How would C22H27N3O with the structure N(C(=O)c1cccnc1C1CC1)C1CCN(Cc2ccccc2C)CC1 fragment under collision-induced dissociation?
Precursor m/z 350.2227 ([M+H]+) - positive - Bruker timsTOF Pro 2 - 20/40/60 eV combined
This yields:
77.039 [9] C6H5+, 79.055 [8] C6H7+, 103.055 [7] C8H7+, 105.071 [100] C8H9+, 117.058 [3] C8H7N+, 118.066 [3] C8H8N+, 146.060 [6] C9H8NO+, 188.144 [9] C13H18N+, 350.223 [65] C22H28N3O+
Collision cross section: 188.1
